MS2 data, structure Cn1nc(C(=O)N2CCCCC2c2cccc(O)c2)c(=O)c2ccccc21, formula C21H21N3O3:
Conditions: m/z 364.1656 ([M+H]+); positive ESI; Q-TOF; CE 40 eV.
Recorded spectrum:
intense (30-100%) at m/z 159.0557 [C9H7N2O+]	187.0505 [C10H7N2O2+].
moderate (5-30%) at m/z 161.0964 [C11H13O+]	133.0651 [C9H9O+]	107.0495 [C7H7O+]	186.0664 [C10H8N3O+].
